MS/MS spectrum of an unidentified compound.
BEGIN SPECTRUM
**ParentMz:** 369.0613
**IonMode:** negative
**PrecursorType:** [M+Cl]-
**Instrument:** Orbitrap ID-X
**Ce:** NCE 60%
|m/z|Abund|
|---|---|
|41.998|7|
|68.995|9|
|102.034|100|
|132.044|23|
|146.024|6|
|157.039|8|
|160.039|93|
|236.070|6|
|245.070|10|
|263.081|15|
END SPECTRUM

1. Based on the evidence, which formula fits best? C17H13F3N2O2
2. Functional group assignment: amide; alcohol; nitrile; benzene ring; trifluoromethyl
3. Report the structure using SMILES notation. N#Cc1cccc(C(=O)NCC(O)(c2ccccc2)C(F)(F)F)c1
